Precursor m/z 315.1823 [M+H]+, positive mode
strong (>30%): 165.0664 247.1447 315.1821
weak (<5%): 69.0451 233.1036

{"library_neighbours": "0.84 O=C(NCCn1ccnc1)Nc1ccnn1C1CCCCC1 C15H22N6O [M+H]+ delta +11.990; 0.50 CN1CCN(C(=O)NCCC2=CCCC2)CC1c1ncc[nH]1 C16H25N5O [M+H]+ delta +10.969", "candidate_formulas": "C17H22N4O2 (+2.4 ppm), C12H28FN2O4P (-6.5 ppm), C14H26N4O2S (-8.4 ppm); 28 CHNOPSFCl formulas within 10 ppm", "formula": "C17H22N4O2", "precursor_ion": "C17H23N4O2+", "rdbe": "9", "smiles": "O=C(NCCn1ccnc1)c1ccnc(OC2CCCCC2)c1", "name": "2-(cyclohexyloxy)-N-[2-(1H-imidazol-1-yl)ethyl]pyridine-4-carboxamide", "instrument": "Bruker timsTOF Pro 2", "collision_energy": "20 eV", "ccs": "190.8"}
